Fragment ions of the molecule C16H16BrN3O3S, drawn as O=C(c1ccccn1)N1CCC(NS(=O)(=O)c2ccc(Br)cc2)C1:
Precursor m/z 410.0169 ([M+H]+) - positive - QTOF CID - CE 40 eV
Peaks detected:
strong (>30%): 106.0291 [C6H4NO+] 78.0342 [C5H4N+]
medium (5-30%): 410.0180 [C16H17BrN3O3S+] 175.0872 [C10H11N2O+] 154.9499 [C6H4Br+] 146.0714 [C8H8N3+] 135.0562 [C7H7N2O+]
weak (<5%): 218.9131 [C6H4BrO2S+] 163.0740
CCS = 185.0
